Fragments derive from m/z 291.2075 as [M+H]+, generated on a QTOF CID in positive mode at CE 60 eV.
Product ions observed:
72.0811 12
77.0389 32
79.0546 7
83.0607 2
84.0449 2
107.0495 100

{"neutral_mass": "290.1994", "precursor_ion": "C17H27N2O2+", "fragments": "107.0495 C7H7O+, 79.0546 C6H7+, 77.0389 C6H5+, 72.0811 C4H10N+", "diagnostic_ions": "107.0495 = hydroxybenzyl, 77.0389 = phenyl", "formula": "C17H26N2O2", "rdbe": "6", "groups": "lactam; phenol; secondary amine; benzene ring", "name": "3-{[4-(4-hydroxyphenyl)butan-2-yl]amino}-1-(propan-2-yl)pyrrolidin-2-one", "smiles": "CC(CCc1ccc(O)cc1)NC1CCN(C(C)C)C1=O"}
